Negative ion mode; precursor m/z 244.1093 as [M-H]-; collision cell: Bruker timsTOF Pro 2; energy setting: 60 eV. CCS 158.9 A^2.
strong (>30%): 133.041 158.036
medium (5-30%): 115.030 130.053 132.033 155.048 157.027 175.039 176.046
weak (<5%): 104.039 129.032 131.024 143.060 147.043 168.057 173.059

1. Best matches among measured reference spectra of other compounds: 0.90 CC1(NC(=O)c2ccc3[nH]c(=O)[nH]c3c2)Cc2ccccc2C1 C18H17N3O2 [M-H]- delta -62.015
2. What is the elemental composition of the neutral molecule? C13H15N3O2
3. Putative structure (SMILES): NC(=O)c1ccc2c(c1)[nH]c(=O)n2C1CCCC1
